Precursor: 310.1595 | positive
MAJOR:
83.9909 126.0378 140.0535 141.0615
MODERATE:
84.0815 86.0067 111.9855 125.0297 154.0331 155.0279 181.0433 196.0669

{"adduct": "[M+H]+", "formula": "C15H23N3O2S", "fragments": "141.0615 C7H11NS+, 140.0535 C7H10NS+, 126.0378 C6H8NS+, 111.9855 C4H2NOS+, 83.9909 C3H2NS+", "groups": "amide, lactam, piperazine, thiazole", "smiles": "CC(C)C1C(=O)NCCN1C(=O)c1cnc(C(C)(C)C)s1", "instrument": "Bruker timsTOF Pro 2", "collision_energy": "60 eV", "ccs": "176.5"}
